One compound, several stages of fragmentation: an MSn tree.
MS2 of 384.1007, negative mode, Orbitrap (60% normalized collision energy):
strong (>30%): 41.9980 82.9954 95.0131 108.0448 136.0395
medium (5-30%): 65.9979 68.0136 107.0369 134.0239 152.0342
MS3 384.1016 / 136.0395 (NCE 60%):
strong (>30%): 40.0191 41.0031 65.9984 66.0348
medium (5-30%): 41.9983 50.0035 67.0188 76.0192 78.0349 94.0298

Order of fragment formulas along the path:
C19H18N3O4S-, minus C12H12N2O2S gives C7H6NO2-
1. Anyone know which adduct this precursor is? [M-H]-
2. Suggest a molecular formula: C19H19N3O4S
3. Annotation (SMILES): C12CC(NC(=O)c3cccs3)C(C1)N(C(=O)Nc1ccc3c(c1)OCO3)C2
